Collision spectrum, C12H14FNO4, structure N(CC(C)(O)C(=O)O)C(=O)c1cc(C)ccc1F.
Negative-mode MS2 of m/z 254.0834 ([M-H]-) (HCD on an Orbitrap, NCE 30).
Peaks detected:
188.071   999
146.061   849
254.083   688
41.998   507
98.024   342
208.077   237
178.050   224
152.051   166
44.998   155
216.066   108
173.048   92
57.034   90
82.029   84
70.029   81
190.087   62
109.045   61
